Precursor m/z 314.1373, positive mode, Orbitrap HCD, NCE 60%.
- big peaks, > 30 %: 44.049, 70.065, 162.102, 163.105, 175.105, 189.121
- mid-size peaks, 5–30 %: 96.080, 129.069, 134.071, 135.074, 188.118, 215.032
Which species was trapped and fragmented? [M+H-H2O]+
Formulas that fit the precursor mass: C19H22FNOS (-0.1 ppm), C12H22N5O4P (-1.1 ppm), C13H22ClN5O3 (-1.6 ppm); 23 CHNOPSFCl formulas within 5 ppm
Give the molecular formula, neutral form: C19H22FNOS
What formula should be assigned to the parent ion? C19H21FNS+
